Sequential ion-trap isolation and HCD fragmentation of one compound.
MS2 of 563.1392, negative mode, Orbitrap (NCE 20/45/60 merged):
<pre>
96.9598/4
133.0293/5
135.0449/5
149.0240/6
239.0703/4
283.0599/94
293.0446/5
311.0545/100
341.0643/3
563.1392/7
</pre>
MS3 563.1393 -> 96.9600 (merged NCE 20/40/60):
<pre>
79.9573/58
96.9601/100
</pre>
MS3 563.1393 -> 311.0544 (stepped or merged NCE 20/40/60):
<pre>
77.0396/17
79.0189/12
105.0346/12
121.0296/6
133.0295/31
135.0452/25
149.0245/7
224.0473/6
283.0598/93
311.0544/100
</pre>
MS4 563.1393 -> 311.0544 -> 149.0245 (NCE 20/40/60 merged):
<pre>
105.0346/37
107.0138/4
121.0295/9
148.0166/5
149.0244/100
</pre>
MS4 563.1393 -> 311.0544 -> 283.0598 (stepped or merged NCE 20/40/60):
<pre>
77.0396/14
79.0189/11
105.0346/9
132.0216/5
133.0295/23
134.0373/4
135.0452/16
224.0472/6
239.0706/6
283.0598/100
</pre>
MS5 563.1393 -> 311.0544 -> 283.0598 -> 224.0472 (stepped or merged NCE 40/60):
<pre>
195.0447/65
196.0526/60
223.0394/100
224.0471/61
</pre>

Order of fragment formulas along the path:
C26H27O14- -(C9H16O8)-> C17H11O6- -(C9H6O3)-> C8H5O3-
C26H27O14- -(C9H16O8)-> C17H11O6- -(CO)-> C16H11O5- -(C2H3O2)-> C14H8O3-
{"adduct": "[M-H]-", "formula": "C26H28O14", "smiles": "O=c1c(-c2ccc(O)cc2)coc2c(C3OC(CO)C(O)C(OC4OCC(O)C(O)C4O)C3O)c(O)cc(O)c12"}
